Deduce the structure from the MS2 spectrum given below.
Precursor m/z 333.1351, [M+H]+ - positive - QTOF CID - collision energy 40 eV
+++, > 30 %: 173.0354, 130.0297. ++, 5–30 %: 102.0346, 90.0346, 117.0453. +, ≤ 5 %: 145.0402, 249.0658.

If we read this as [M+H]+, the neutral should be 333.1351 - 1.0073 = 332.1278 Da.
65 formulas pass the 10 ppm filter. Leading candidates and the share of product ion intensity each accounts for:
C19H16N4O2 +1.5 ppm, 100%
C14H17ClN8 +4.1 ppm, 100%
C14H16F4N4O +5.4 ppm, 100%
The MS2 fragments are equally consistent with C19H16N4O2 and with C14H17ClN8; C19H16N4O2 is the formula (+1.5 ppm, RDBE 14).
Candidate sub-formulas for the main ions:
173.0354 C9H5N2O2+, loss of C10H12N2
145.0402 C8H5N2O+, loss of C11H12N2O
130.0297 C8H4NO+, loss of C11H13N3O
117.0453 C7H5N2+, loss of C12H12N2O2
102.0346 C7H4N+, loss of C12H13N3O2
90.0346 C6H4N+, loss of C13H13N3O2
Matched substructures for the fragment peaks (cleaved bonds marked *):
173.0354 *C(=O)c1ccccc1-c1nc(*)no1
145.0402 *C(=O)Nc1cccc(C#N)c1
117.0453 *Nc1cccc(C#N)c1
102.0346 *c1cccc(C#N)c1
The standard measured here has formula C19H16N4O2 and structure CC(C)c1noc(-c2ccccc2C(=O)Nc2cccc(C#N)c2)n1.
